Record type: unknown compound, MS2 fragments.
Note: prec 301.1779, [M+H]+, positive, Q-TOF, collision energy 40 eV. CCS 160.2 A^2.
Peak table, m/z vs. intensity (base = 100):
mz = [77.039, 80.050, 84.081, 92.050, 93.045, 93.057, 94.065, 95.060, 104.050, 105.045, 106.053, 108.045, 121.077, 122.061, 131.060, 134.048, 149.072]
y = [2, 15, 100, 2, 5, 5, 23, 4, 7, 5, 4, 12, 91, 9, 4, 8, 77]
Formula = C15H20N6O
Smiles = Cn1cc(C2CC2C(=O)N2CCCC(n3ccnn3)C2)cn1
